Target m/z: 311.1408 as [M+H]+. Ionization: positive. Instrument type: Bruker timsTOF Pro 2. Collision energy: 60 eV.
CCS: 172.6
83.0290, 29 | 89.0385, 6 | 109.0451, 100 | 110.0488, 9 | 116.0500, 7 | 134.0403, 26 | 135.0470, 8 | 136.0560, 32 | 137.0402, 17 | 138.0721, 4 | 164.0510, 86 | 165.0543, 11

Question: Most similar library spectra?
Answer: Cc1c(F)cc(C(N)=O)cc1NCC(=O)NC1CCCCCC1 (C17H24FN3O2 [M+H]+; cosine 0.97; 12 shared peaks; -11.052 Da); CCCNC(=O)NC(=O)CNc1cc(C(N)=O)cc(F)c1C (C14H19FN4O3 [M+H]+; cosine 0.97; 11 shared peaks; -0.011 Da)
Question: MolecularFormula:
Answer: C15H19FN2O4
Question: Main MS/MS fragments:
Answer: 164.0510 C9H7FNO+, 136.0560 C8H7FN+, 109.0451 C7H6F+
Question: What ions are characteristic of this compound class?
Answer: 109.0451 = fluorobenzyl
Question: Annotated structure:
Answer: C1CN(C(=O)CNc2cc(C(=O)OC)cc(F)c2C)CCO1
